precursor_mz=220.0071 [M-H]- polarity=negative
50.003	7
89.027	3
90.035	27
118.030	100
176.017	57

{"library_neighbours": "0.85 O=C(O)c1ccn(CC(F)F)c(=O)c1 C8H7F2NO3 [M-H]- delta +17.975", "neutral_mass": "221.0147", "formula": "C10H7NO3S", "precursor_ion": "C10H6NO3S-", "smiles": "O=C(O)c1csc(-c2ccc(O)cc2)n1", "name": "2-(4-hydroxyphenyl)-1,3-thiazole-4-carboxylic acid", "instrument": "Orbitrap ID-X, MSn scans merged into one pseudo-MS2", "collision_energy": "stepped or merged NCE 15/20/40/60"}
